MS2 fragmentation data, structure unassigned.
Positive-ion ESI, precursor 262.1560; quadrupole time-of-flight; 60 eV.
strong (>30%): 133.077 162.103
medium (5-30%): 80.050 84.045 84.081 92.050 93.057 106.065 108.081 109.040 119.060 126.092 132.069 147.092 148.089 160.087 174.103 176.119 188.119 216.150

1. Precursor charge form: [M+H]+
2. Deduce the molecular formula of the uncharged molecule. C14H19N3O2
3. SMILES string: Cc1cc(N2CCCC(C(=O)O)C2)nc(C2CC2)n1
